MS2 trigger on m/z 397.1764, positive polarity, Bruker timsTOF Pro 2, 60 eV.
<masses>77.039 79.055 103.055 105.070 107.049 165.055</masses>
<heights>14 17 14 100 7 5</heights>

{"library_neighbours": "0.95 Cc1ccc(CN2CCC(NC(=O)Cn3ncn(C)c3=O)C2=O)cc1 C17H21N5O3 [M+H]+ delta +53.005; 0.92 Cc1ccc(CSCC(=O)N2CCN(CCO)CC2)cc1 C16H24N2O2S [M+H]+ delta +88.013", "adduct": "[M+H]+", "formula": "C22H24N2O5", "fragments": "105.070 C8H9+, 103.055 C8H7+, 79.055 C6H7+", "smiles": "c1cc(CNC(=O)C2CCC(=O)N2Cc2ccc(C)cc2)cc(OCC(=O)O)c1"}
